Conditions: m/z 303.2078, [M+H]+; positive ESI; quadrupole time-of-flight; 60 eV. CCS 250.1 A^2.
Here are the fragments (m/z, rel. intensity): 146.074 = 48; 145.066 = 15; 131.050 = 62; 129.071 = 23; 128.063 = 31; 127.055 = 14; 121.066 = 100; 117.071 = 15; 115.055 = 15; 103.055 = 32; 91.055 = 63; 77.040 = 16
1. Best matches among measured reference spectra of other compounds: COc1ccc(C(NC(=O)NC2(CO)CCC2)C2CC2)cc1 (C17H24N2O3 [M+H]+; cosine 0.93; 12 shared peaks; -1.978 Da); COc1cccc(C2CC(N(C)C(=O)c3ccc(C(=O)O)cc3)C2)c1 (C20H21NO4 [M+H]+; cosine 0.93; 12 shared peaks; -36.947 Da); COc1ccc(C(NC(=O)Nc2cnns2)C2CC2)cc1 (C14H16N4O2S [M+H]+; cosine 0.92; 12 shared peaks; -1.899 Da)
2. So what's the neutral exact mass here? 302.1994
3. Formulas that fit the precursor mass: C11H26N8S (+1.4 ppm), C18H26N2O2 (+3.6 ppm), C15H30N2O2S (-7.5 ppm), C15H27F5 (-9.2 ppm); 13 CHNOPSFCl formulas within 10 ppm
4. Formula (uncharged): C18H26N2O2
5. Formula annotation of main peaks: 131.050 C9H7O+, 121.066 C8H9O+, 91.055 C7H7+
6. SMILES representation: COc1ccc(C(NC(=O)N(C(C)C)C2CC2)C2CC2)cc1
7. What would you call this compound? 3-cyclopropyl-1-[cyclopropyl(4-methoxyphenyl)methyl]-3-(propan-2-yl)urea
